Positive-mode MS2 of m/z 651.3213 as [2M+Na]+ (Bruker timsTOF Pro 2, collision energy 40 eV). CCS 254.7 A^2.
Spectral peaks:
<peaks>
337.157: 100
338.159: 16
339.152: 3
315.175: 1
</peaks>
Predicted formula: C15H26N2O3S. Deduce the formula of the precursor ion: C30H52N4NaO6S2+. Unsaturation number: 4.
